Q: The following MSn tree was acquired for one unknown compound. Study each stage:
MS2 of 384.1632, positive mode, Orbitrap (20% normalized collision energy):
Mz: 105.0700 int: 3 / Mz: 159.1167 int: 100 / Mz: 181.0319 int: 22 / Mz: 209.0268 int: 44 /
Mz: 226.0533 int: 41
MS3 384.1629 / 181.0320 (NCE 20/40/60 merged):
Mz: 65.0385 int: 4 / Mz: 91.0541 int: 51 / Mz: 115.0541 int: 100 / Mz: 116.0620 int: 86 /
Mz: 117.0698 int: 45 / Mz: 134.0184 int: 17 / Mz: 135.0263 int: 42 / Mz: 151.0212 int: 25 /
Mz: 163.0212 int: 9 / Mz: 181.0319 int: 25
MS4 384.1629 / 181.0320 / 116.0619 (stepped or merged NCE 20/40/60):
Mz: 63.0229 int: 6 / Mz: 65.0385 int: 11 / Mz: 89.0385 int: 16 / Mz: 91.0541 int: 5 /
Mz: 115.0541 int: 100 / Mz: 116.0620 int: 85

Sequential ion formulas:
C22H26NO3S+, minus C13H17NO gives C9H9O2S+, minus HO2S gives C9H8+
1. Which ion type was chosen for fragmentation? [M+H]+
2. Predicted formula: C22H25NO3S
3. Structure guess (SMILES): Cc1cccc(C2(NC(=O)C3CCS(=O)(=O)c4ccccc43)CCCC2)c1
